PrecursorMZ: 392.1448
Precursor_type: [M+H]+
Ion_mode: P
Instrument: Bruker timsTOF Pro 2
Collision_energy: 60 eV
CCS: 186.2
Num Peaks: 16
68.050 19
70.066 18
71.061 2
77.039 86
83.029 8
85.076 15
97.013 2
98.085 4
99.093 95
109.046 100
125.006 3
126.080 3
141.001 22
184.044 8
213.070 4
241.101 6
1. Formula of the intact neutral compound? C19H22FN3O3S
2. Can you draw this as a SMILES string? C1CN(C(=O)NCc2ccc(F)cc2)CCCN1S(=O)(=O)c1ccccc1
